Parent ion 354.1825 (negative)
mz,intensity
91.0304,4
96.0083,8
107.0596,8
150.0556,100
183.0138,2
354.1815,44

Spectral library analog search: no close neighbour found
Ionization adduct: [M-H]-
Neutral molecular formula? C20H25N3O3
Formula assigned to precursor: C20H24N3O3-
Fragment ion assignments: 150.0556 C8H8NO2-; 107.0596 C6H7N2-; 96.0083 C4H2NO2-; 91.0304 C5H3N2-
Rings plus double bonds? 10
Propose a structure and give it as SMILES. C(C)(C)CC(C(=O)Nc1cccc(C)n1)N1C(=O)C2CC=CCC2C1=O
Which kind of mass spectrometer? Bruker timsTOF Pro 2
Which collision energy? stepped 20/40/60 eV
Collision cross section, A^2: 186.4
